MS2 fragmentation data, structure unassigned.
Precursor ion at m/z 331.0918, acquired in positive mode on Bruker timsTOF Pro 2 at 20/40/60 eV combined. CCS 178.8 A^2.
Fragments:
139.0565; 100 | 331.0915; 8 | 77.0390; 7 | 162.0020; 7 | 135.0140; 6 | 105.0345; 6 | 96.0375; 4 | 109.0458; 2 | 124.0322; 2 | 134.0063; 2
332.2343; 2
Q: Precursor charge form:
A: [M+H]+
Q: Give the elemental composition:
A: C17H15FN2O2S
Q: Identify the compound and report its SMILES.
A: COc1ccc(CN(C)C(=O)c2ccc3ncsc3c2)cc1F
